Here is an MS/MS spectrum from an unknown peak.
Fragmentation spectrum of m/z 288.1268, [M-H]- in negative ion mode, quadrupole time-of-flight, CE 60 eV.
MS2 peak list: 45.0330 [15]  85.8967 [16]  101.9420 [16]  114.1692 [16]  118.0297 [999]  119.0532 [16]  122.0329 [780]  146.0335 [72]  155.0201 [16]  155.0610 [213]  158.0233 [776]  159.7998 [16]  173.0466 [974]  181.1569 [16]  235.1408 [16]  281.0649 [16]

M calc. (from [M-H]-): 288.1268 + 1.0073 = 289.1341 Da
For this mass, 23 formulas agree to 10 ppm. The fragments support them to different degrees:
C14H16FN5O +0.7 ppm, 75%
C12H21FN3O2P -5.1 ppm, 50%
C9H16F5N5 +5.2 ppm, 72%
C9H19N7O2S +6.9 ppm, 51%
C16H19NO4 +9.2 ppm, 70%
Top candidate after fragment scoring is C14H16FN5O at +0.7 ppm with RDBE 9.
Taking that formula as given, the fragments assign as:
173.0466 C8H5N4O-, loss of C6H10FN
158.0233 C7H2N4O-, loss of C7H13FN
118.0297 C7H4NO-, loss of C7H11FN4
Annotation: Cc1nc2ccc(NC(=O)N3CC(F)(C4CC4)C3)cn2n1, C14H16FN5O
